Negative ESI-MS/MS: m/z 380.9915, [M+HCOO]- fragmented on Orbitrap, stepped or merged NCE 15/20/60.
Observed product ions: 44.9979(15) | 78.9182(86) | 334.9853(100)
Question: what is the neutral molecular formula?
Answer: C14H13BrN2OS
Question: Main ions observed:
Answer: 334.9853 C14H12BrN2OS-; 78.9182 Br-
Question: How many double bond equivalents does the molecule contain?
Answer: 9
Question: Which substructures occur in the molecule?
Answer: amide; pyridine; thiophene; aryl bromide
Question: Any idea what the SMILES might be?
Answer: O=C(NCC1(c2ccsc2)CC1)c1cncc(Br)c1
